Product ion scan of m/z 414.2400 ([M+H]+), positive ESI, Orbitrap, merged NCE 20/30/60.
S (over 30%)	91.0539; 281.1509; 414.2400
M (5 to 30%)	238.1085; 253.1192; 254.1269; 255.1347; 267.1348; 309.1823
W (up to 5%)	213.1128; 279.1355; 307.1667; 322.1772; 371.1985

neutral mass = 413.2328
precursor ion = C24H28N7+
fragments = 281.1509 C15H17N6+; 267.1348 C14H15N6+; 255.1347 C13H15N6+; 238.1085 C13H12N5+; 91.0539 C7H7+
diagnostic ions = 91.0539 = benzyl/tropylium
formula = C24H27N7
rdbe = 15
groups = tertiary amine, aniline nitrogen, benzene ring, piperazine, pyrazole, pyrimidine
smiles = Cc1ccc(Nc2nc(N3CCN(Cc4ccccc4)CC3)nc3c2cnn3C)cc1
